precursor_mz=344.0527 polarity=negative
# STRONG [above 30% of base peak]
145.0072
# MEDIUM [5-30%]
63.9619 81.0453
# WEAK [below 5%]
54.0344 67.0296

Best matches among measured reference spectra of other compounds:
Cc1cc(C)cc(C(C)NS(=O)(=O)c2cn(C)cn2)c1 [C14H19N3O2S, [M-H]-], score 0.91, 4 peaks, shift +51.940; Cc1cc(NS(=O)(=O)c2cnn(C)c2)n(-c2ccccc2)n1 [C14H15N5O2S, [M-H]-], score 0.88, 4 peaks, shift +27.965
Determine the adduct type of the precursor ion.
[M-H]-
Neutral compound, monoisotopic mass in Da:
345.0595
Possible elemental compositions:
C11H7F4N7O2 (+0.7 ppm), C13H13F2N3O4S (+1.4 ppm), C16H15N3O2S2 (-1.7 ppm); 52 CHNOPSFCl formulas within 5 ppm
Molecular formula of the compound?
C13H13F2N3O4S
Which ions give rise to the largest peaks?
145.0072 C4H5N2O2S-; 81.0453 C4H5N2-; 63.9619 O2S-
Structural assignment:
CN(C(C(=O)O)c1c(F)cccc1F)S(=O)(=O)c1cn(C)cn1
Which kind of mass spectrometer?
Orbitrap ID-X
Energy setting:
merged NCE 15/20/60
